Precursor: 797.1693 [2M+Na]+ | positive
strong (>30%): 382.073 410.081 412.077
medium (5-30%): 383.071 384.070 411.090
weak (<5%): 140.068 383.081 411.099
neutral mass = 387.0898
formula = C18H15ClFN5O2
name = 5-chloro-N-[2-(3-fluorophenyl)cyclopropyl]-2-methoxy-4-(1H-1,2,3,4-tetrazol-1-yl)benzamide
smiles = COc1cc(-n2cnnn2)c(Cl)cc1C(=O)NC1CC1c1cccc(F)c1
instrument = Bruker timsTOF Pro 2
collision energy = 20/40/60 eV combined
ccs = 257.3
